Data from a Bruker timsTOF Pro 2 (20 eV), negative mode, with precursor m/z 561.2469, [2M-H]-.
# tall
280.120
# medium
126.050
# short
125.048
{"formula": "C15H15N5O", "fragments": "280.120 C15H14N5O-; 125.048 C4H5N4O-", "smiles": "N#CC1CN(C(=O)Cc2nc[nH]n2)CC1c1ccccc1"}
